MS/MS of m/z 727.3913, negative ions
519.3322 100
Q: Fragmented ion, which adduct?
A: [M+HCOO]-
Q: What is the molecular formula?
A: C36H58O12
Q: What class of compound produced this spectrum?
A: Triterpenoids
Q: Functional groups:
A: ester; alcohol; glycoside
Q: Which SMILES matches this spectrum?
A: CC1(C)CCC2(C(=O)OC3OC(CO)C(O)C(O)C3O)CCC3(C)C(=CCC4C5(C)CC(O)C(O)C(CO)(CO)C5CCC43C)C2C1O
Q: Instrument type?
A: Orbitrap ID-X
Q: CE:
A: NCE 20
